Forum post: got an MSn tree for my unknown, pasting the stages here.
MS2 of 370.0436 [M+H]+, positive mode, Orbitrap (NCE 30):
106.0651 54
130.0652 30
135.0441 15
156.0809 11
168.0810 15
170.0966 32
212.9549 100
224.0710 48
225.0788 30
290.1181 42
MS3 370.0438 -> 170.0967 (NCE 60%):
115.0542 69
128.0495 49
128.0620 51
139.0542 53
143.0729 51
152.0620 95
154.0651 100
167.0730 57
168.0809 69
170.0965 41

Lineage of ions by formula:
C19H17BrNO2+ -(C7H5BrO2)-> C12H12N+
- Identify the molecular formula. C19H16BrNO2
- So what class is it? Organoheterocyclic compounds > Quinolines and derivatives > Hydroquinolines
- Putative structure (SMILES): Brc1cc2c(cc1C1Nc3ccccc3C3C=CCC31)OCO2
